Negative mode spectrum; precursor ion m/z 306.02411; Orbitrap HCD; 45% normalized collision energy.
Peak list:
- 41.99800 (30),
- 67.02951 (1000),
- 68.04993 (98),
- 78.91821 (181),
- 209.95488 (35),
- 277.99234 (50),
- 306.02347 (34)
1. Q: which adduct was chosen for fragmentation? [M-H]-
2. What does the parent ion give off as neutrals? C2H4 (ethylene) to 277.99234
3. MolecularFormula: C13H14BrN3O
4. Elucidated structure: CCn1nccc1C(=O)Nc1ccc(Br)c(C)c1
